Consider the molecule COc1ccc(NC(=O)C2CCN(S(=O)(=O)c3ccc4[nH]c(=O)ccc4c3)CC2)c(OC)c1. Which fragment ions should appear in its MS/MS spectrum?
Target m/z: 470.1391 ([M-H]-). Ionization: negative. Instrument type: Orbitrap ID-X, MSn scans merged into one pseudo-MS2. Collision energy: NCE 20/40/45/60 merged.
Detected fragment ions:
strong (>30%): 223.0181 [C9H7N2O3S-] 144.0455 [C9H6NO-]
medium (5-30%): 159.0563 77.9655 [NO2S-] 79.9811 [H2NO2S-] 159.0325 208.0071 [C9H6NO3S-] 470.1393 [C23H24N3O6S-] 61.9705 [NOS-] 78.9733 [HNO2S-] 143.0376
weak (<5%): 63.9624 [O2S-] 160.0403 [C9H6NO2-] 158.0485 142.0298 [C9H4NO-] 116.0506 [C8H6N-] 114.0350 [C8H4N-] 149.0117 131.0377 [C8H5NO-] 122.0246
